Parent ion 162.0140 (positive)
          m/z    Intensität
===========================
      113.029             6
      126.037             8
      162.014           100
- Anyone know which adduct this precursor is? [M+H]+
- Formula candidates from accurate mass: C6H8ClNS (+0.8 ppm)
- So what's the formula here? C6H8ClNS
- Which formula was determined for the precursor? C6H9ClNS+
- Assign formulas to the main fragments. 126.037 C6H8NS+; 113.029 C5H7NS+
- What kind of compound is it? Organoheterocyclic compounds > Azoles > Thiazoles
- Which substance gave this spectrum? Clomethiazole
- Enter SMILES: Cc1ncsc1CCCl
- Instrument: Orbitrap ID-X
- Which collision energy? NCE 20%
